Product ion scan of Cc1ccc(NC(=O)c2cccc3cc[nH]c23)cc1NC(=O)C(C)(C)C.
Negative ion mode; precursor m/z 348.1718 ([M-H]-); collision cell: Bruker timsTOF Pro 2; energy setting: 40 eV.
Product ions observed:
[348.173, 1000 [C21H22N3O2-] / 231.115, 579 [C13H15N2O2-] / 205.135, 482 [C12H17N2O-] / 305.167, 432 / 116.050, 252 [C8H6N-] / 141.045, 225 [C9H5N2-] / 263.107, 191 / 330.162, 146 [C21H20N3O-] / 287.156, 125 / 331.149, 73 [C21H19N2O2-] / 312.151, 65 / 213.103, 60 [C13H13N2O-] / 221.108, 31 [C15H13N2-] / 332.144, 31 [C20H18N3O2-] / 290.094, 29 [C17H12N3O2-] / 313.135, 26]
Ion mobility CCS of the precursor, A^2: 196.6
